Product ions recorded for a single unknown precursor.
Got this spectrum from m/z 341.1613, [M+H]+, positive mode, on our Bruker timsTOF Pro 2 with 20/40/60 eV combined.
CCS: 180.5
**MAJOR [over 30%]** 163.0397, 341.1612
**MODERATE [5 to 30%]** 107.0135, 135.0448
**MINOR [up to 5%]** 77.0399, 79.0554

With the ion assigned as [M+H]+, the free molecule has mass 341.1613 - 1.0073 = 340.1540.
formula_candidates=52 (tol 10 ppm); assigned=C18H20N4O3; error=+1.4 ppm; rdbe=11
Observed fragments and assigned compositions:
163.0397 C9H7O3+, loss of C9H14N4
135.0448 C8H7O2+, loss of C10H14N4O
107.0135 C6H3O2+, loss of C12H18N4O
Which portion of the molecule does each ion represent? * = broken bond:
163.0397 *C(=O)c1ccc2c(c1)OCCO2
135.0448 *c1ccc2c(c1)OCCO2
So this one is N-[1-(2,3-dihydro-1,4-benzodioxine-6-carbonyl)piperidin-4-yl]pyridazin-3-amine, C18H20N4O3, with SMILES O=C(c1ccc2c(c1)OCCO2)N1CCC(Nc2cccnn2)CC1.
